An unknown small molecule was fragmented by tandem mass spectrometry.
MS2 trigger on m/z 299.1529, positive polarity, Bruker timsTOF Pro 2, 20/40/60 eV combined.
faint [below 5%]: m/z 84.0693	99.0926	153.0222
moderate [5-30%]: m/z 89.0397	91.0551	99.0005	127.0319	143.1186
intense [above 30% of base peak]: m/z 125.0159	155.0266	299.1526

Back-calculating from [M+H]+, 299.1529 - 1.0073 yields a neutral mass of 298.1456 Da.
For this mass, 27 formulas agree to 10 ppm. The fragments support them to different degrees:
C10H20F2N4O4 +1.2 ppm, 100%
C13H22N4O2S -2.4 ppm, 100%
C15H23ClN2O2 +2.7 ppm, 100%
C14H23N2O3P +3.3 ppm, 100%
C13H19FN4O3 +5.0 ppm, 100%
The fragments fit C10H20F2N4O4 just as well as C15H23ClN2O2, but the true formula is C15H23ClN2O2 (+2.7 ppm, RDBE 5).
Major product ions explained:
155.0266 C8H8ClO+, loss of C7H16N2O
143.1186 C7H15N2O+, loss of C8H9ClO
127.0319 C7H8Cl+, loss of C8H16N2O2
125.0159 C7H6Cl+, loss of C8H18N2O2; chlorobenzyl
99.0005 C5H4Cl+, loss of C10H20N2O2
91.0551 C7H7+, loss of C8H17ClN2O2; benzyl/tropylium
89.0397 C7H5+, loss of C8H19ClN2O2
Which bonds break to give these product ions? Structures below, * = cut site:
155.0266 *Cc1cc(Cl)ccc1OC
143.1186 *N1CCN(CC(C)O)CC1
127.0319 *Cc1cc(Cl)ccc1*
125.0159 *Cc1cc(Cl)ccc1*
Match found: C15H23ClN2O2 / COc1ccc(Cl)cc1CN1CCN(CC(C)O)CC1
